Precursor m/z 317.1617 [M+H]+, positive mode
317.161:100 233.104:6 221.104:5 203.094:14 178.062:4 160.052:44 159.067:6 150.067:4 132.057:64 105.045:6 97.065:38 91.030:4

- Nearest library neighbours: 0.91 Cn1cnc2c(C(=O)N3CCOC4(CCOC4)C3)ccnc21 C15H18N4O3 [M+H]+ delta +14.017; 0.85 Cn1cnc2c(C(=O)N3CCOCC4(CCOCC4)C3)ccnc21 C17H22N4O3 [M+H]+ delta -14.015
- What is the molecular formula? C16H20N4O3
- What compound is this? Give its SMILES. C1COC2(CCCOC2)CN1C(=O)c1ccnc2c1ncn2C
- Instrument: Bruker timsTOF Pro 2
- Energy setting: 20/40/60 eV combined
- Collision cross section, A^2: 171.2
